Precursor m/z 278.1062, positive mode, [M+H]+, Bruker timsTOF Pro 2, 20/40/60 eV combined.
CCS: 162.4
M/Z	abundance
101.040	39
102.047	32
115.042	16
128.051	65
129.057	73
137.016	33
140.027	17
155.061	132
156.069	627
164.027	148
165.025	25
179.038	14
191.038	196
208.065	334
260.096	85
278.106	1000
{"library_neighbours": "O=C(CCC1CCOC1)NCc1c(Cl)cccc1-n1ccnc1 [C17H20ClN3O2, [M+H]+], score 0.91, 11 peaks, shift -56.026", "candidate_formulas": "C6H18Cl2FN7 (+1.6 ppm), C14H16ClN3O (+2.6 ppm), C7H13ClFN9 (+8.2 ppm), C15H11N5O (+9.3 ppm); 28 CHNOPSFCl formulas within 10 ppm", "formula": "C14H16ClN3O", "fragments": "260.096 C14H15ClN3+, 208.065 C10H11ClN3+, 191.038 C10H8ClN2+, 164.027 C9H7ClN+, 156.069 C10H8N2+", "smiles": "c1cncn1-c1cccc(Cl)c1CNC(=O)CCC"}
